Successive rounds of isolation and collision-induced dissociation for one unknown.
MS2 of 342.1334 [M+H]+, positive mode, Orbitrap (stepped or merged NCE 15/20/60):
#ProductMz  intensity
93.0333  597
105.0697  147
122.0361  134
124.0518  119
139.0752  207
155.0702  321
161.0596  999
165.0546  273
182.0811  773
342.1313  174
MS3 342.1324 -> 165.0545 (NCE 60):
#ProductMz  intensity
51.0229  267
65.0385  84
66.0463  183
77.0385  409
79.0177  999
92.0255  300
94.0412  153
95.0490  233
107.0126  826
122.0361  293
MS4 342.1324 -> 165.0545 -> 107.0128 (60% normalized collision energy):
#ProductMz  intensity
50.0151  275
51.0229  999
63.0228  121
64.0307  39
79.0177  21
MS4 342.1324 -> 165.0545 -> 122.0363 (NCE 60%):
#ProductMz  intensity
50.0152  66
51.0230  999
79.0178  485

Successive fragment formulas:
C19H20NO5+ -(C10H11NO2)-> C9H9O3+ -(C3H6O)-> C6H3O2+
C19H20NO5+ -(C10H11NO2)-> C9H9O3+ -(C2H3O)-> C7H6O2+
Formula: C19H19NO5
Smiles: COc1cc(OC)cc(C(=O)NCC(c2ccco2)c2ccco2)c1
Name: N-[2,2-bis(furan-2-yl)ethyl]-3,5-dimethoxybenzamide
